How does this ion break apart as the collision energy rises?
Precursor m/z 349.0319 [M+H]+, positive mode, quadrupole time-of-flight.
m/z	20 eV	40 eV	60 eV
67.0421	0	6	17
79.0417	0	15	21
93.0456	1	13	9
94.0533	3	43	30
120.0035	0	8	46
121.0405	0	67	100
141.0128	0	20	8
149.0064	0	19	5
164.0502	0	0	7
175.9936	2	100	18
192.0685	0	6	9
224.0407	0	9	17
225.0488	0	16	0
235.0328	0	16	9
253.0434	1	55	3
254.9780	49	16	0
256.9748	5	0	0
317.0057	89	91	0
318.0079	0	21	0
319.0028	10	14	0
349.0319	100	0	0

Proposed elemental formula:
C15H12N2O4S2
Please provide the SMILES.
COC(=O)c1sc2ccccc2c1S(=O)(=O)Nc1cccnc1
